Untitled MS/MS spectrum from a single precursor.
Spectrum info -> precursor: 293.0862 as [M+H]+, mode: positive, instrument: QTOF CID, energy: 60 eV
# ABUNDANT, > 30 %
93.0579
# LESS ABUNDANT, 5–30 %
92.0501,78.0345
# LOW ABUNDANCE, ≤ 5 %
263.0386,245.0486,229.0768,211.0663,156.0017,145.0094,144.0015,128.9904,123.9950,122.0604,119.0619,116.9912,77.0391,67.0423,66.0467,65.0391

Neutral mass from [M+H]+: 293.0862 - 1.0073 = 292.0789 Da.
Considering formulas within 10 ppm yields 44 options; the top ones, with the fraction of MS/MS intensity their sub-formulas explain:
C11H15F2N2O3P +0.3 ppm, 100%
C10H11F3N4O3 +2.0 ppm, 100%
C15H14ClFN2O +3.6 ppm, 99%
C8H11ClF2N8 +8.9 ppm, 100%
Fragment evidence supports C15H14ClFN2O and C10H11F3N4O3 equally; accepted formula C15H14ClFN2O at +3.6 ppm with RDBE 9.
Sub-formulas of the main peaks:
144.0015 C6H4ClFN+, loss of C9H11NO
123.9950 C6H3ClN+, loss of C9H12FNO
122.0604 C7H8NO+, loss of C8H7ClFN
Fragment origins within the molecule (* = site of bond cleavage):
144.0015 *N(*)c1ccc(Cl)cc1F
122.0604 *C(=O)c1ccc(C)nc1
The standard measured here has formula C15H14ClFN2O and structure CCN(C(=O)c1ccc(C)nc1)c1ccc(Cl)cc1F.
